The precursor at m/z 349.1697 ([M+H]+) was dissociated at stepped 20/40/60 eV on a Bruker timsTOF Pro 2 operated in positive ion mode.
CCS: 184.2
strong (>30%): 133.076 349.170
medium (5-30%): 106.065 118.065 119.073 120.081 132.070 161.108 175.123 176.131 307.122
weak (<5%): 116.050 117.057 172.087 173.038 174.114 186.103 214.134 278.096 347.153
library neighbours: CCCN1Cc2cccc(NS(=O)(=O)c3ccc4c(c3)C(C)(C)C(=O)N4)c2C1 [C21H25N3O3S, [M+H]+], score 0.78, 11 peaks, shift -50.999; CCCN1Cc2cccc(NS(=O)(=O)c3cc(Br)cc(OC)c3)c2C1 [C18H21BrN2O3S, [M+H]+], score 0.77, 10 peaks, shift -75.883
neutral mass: 348.1620
candidate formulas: C17H24N4O2S (+1.2 ppm), C10H27ClFN6O2P (+5.3 ppm), C19H25ClN2O2 (+5.7 ppm); 57 CHNOPSFCl formulas within 10 ppm
formula: C17H24N4O2S
precursor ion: C17H25N4O2S+
groups: tertiary amine; aniline nitrogen; sulfonamide; benzene ring; imidazole
smiles: CC(C)N1Cc2cccc(NS(=O)(=O)c3cn(C(C)C)cn3)c2C1
